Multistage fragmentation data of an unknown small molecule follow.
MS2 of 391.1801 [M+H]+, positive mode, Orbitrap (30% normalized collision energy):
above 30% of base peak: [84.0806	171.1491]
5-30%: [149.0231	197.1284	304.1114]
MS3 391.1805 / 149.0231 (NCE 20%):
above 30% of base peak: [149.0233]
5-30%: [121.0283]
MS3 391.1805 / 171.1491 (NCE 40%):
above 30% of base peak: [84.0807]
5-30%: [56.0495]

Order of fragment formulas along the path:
C19H27N4O3S+, minus C10H8N2O2S gives C9H19N2O+
formula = C19H26N4O3S
smiles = COc1cc2nc(C)sc2cc1NC(=O)N1CCCC1CN1CCOCC1
